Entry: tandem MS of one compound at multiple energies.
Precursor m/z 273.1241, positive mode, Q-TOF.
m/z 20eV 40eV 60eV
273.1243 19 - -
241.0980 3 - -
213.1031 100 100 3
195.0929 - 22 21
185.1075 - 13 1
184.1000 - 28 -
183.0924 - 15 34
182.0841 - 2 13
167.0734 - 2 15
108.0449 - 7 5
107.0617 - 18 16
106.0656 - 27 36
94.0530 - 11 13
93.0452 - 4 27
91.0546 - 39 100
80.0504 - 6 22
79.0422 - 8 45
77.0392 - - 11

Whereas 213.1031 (C13H13N2O+) is the most intense fragment under gentle conditions, 91.0546 (C7H7+) prevails under harsh ones.
- What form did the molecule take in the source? [M+H]+
- Best-fit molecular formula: C15H16N2O3
- Assigned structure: COC(C(=O)Nc1cnccc1CO)c1ccccc1
- What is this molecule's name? N-[4-(hydroxymethyl)pyridin-3-yl]-2-methoxy-2-phenylacetamide
